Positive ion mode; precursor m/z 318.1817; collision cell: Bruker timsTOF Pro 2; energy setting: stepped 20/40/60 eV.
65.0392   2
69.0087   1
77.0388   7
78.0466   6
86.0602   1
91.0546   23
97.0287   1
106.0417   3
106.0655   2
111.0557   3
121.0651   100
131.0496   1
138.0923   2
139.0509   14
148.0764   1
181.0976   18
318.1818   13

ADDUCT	[M+H]+
FORMULA	C17H23N3O3
FRAGMENTS	181.0976 C9H13N2O2+, 139.0509 C6H7N2O2+, 121.0651 C8H9O+, 106.0417 C5H4N3+, 91.0546 C7H7+, 78.0466 C6H6+, 77.0388 C6H5+
RDBE	8
SMILES	COc1cccc(CNC(=O)CCCc2nc(C(C)C)no2)c1
